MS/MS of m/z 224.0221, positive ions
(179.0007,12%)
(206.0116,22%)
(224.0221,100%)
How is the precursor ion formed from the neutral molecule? [M+H]+. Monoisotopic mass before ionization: 223.0149. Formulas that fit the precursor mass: C9H6ClN3O2 (-0.1 ppm), C8H6N3O3P (+0.7 ppm), C5H4F3N5S (+3.9 ppm); 6 CHNOPSFCl formulas within 5 ppm. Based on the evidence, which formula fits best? C9H6ClN3O2. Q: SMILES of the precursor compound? c1c(Cl)ccc(-n2cncn2)c1C(=O)O. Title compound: 5-CHLORO-2-(1H-1,2,4-TRIAZOL-1-YL)BENZOIC ACID. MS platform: Orbitrap ID-X. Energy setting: NCE 20%.
